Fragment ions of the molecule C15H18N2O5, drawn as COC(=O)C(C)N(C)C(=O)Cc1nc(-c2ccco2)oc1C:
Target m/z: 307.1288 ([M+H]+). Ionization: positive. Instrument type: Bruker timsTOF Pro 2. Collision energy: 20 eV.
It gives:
strong (>30%): 247.1081
medium (5-30%): 118.0867 162.0557 190.0505 275.1033 307.1296
Ion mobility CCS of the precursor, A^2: 171.0
